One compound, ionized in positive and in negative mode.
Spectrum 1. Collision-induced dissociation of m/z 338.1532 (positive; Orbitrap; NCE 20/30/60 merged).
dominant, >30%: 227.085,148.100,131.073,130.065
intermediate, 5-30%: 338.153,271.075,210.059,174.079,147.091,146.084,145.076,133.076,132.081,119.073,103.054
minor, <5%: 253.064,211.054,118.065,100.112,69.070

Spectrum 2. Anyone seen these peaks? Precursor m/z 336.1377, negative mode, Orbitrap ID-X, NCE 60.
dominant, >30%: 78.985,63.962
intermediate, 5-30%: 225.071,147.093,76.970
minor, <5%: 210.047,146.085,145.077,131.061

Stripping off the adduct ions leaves 337.1459 from 338.1532 as [M+H]+, 337.1450 from 336.1377 as [M-H]-.
Formula: C16H23N3O3S
Fragments: from the [M-H]- precursor, 225.071 C10H13N2O2S-; 147.093 C9H11N2-; 78.985 CH3O2S-; 76.970 CHO2S-; 63.962 O2S-
Smiles: CS(=O)(=O)Nc1cccc2c1CCN(C(=O)NCC1CCC1)C2
